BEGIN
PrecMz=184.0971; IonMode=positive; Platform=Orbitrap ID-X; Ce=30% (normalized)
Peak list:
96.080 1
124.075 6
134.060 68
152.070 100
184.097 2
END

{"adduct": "[M+H]+", "neutral_mass": "183.0895", "formula": "C9H13NO3", "np_class": "Alkaloids / Nicotinic acid alkaloids / Pyridine alkaloids", "name": "Ginkgotoxin", "smiles": "COCc1c(CO)cnc(C)c1O", "main_family": "Ginkgoaceae"}
